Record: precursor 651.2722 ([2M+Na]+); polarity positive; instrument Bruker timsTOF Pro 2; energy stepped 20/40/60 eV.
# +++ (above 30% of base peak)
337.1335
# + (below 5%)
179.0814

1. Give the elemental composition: C18H19FN2O2
2. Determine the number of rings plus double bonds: 10
3. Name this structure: 7-[4-(4-fluorophenyl)-1H-pyrrole-3-carbonyl]-2-oxa-7-azaspiro[4.4]nonane
4. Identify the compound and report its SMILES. O=C(c1c[nH]cc1-c1ccc(F)cc1)N1CCC2(CCOC2)C1
